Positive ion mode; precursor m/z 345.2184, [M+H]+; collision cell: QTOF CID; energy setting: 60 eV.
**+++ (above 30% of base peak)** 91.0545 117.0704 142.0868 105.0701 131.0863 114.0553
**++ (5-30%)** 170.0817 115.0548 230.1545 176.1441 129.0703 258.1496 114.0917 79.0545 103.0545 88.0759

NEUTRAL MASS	344.2100
PRECURSOR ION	C20H29N2O3+
FRAGMENTS	142.0868 C7H12NO2+, 117.0704 C9H9+, 91.0545 C7H7+
DIAGNOSTIC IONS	91.0545 = benzyl/tropylium
FORMULA	C20H28N2O3
RDBE	8
GROUPS	amide, benzene ring, morpholine
SMILES	O=C(CCC(=O)N1CCCC(c2ccccc2)CC1)N1CCOCC1
